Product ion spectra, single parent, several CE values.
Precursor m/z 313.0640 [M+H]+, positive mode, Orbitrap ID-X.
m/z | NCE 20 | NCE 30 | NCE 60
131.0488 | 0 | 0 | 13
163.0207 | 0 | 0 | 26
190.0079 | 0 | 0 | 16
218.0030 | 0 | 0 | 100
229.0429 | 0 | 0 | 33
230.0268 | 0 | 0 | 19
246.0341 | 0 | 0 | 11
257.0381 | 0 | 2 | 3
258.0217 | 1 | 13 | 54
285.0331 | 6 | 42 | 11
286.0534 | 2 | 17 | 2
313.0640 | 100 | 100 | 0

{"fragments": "286.0534 C15H12NO3S+; 285.0331 C14H9N2O3S+; 258.0217 C13H8NO3S+; 230.0268 C12H8NO2S+; 131.0488 C9H7O+", "formula": "C16H12N2O3S", "smiles": "CCOc1ccc2cc(-c3csc(CC#N)n3)c(=O)oc2c1"}
